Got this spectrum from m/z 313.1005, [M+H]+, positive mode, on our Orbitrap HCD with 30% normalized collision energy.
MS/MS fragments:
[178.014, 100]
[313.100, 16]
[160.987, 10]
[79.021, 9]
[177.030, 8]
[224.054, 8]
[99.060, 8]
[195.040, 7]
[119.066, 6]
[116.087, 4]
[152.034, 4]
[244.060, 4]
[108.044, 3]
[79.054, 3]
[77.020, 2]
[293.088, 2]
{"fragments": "178.014 C8H4NO4+, 177.030 C8H5N2O3+, 160.987 C8HO4+", "formula": "C14H14F2N2O4", "smiles": "C=CCC(C)(NC(=O)c1cc2occ(C(=O)O)c2[nH]1)C(F)F", "name": "5-[(1,1-difluoro-2-methylpent-4-en-2-yl)carbamoyl]-4H-furo[3,2-b]pyrrole-3-carboxylic acid"}
